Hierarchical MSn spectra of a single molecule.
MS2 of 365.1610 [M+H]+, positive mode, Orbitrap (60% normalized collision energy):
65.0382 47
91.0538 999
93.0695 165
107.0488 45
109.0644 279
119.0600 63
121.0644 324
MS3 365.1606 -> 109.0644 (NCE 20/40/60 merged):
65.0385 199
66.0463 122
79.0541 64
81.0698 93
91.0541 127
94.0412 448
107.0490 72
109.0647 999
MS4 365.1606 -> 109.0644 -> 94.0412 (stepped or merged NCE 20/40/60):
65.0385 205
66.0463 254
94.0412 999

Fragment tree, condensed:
C20H21N4O3+ -(C13H12N4O2)-> C7H9O+ -(CH3)-> C6H6O+
Molecular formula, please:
C20H20N4O3
In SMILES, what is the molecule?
O=C(c1ccc2c(c1)ncn2Cc1ccccc1OC)N1CCNC(=O)C1
